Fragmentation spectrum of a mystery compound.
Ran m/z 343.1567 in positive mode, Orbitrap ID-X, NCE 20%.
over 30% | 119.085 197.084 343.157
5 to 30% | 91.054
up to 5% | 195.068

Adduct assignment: [M+H]+
Write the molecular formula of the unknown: C20H23ClN2O
SMILES: CCC(C(=O)N1CCN(c2cccc(Cl)c2)CC1)c1ccccc1
